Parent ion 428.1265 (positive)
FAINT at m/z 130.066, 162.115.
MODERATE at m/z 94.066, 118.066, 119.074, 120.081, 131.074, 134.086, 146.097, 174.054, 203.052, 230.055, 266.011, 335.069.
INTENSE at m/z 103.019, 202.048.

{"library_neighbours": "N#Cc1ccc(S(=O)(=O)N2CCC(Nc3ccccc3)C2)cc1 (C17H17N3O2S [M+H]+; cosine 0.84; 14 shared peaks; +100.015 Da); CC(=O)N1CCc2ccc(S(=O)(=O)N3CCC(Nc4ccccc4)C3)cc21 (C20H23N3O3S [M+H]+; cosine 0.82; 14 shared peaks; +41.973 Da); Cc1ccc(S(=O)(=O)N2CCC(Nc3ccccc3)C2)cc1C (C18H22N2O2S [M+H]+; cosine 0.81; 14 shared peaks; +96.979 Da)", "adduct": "[M+H]+", "formula": "C19H20F3N3O3S", "groups": "amide; aniline nitrogen; sulfonamide; benzene ring; pyrrolidine; trifluoromethyl", "smiles": "c1cccc(NC2CCN(S(=O)(=O)c3ccc(C(=O)NCC(F)(F)F)cc3)C2)c1", "instrument": "Bruker timsTOF Pro 2", "collision_energy": "40 eV", "ccs": "201.7"}
